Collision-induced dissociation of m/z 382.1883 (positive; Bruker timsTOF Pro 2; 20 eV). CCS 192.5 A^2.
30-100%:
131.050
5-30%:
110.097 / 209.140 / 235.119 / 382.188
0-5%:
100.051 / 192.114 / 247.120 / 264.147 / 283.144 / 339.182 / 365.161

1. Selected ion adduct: [M+H]+
2. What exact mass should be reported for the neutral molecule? 381.1801
3. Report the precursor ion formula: C20H24N5O3+
4. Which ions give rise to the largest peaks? 264.147 C12H18N5O2+, 235.119 C11H15N4O2+, 209.140 C10H17N4O+, 131.050 C9H7O+, 110.097 C7H12N+
5. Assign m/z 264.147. C12H18N5O2+
6. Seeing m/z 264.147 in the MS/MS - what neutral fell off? C8H6O
7. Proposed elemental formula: C20H23N5O3
8. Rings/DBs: 12
9. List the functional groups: urea, benzene ring, pyrrolidine, furan
10. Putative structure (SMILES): Cn1c(C2C(C3CC3)CCN2C(=O)NCc2cc3ccccc3o2)n[nH]c1=O
